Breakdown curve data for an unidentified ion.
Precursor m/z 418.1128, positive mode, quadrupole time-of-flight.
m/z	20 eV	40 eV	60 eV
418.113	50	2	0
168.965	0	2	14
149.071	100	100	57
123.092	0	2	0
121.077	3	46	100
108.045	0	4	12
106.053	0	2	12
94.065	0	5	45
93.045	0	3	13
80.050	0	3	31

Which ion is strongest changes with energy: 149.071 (C8H9N2O+) at the low end, 121.077 (C7H9N2+) at the high end.
- So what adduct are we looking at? [M+H]+
- MS2 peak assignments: 168.965 C7H6Br+; 149.071 C8H9N2O+; 121.077 C7H9N2+; 106.053 C6H6N2+; 94.065 C6H8N+; 93.045 C5H5N2+
- What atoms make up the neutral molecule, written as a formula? C20H24BrN3O2
- Connectivity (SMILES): Cn1cc(C(=O)NCC2(c3ccc(Br)cc3)CCOCC2)c(C2CC2)n1
